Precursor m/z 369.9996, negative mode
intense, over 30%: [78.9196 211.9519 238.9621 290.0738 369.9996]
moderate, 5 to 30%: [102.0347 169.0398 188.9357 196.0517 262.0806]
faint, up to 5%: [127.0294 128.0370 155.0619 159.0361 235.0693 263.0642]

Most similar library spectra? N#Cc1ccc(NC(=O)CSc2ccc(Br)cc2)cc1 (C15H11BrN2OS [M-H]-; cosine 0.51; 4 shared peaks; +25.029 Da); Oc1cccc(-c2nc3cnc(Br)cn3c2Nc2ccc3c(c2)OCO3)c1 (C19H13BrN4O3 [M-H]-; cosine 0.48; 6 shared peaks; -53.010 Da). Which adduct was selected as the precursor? [M-H]-. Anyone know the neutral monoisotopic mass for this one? 371.0070. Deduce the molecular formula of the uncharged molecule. C17H11BrFN3O. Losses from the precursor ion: BrH (hydrogen bromide) to 290.0738. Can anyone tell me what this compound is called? 4-(2-{[(3-bromo-4-fluorophenyl)amino]methyl}-1,3-oxazol-5-yl)benzonitrile. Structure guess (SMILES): N#Cc1ccc(-c2cnc(CNc3ccc(F)c(Br)c3)o2)cc1. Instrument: Bruker timsTOF Pro 2. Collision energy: 20 eV. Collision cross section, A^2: 181.4.
